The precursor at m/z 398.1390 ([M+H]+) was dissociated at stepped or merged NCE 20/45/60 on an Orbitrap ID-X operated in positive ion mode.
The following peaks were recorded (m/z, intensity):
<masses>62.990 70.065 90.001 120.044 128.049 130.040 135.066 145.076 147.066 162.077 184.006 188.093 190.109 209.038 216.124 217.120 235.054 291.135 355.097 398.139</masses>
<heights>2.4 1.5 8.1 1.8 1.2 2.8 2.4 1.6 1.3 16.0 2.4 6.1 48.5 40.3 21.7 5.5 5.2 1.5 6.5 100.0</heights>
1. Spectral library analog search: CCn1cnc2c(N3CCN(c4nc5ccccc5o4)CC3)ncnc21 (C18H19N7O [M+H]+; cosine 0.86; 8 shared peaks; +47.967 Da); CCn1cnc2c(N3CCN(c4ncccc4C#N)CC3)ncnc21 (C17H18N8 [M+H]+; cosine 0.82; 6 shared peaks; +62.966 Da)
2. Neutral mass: 397.1321
3. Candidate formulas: C25H19NO4 (+0.8 ppm), C18H19N7O2S (-0.9 ppm), C17H24Cl2F3N3 (+4.5 ppm); 67 CHNOPSFCl formulas within 5 ppm
4. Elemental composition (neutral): C18H19N7O2S
5. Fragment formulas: 216.124 C11H14N5+; 209.038 C9H9N2O2S+; 190.109 C9H12N5+
6. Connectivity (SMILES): CCn1cnc2c(N3CCN(C4=NS(=O)(=O)c5ccccc54)CC3)ncnc21
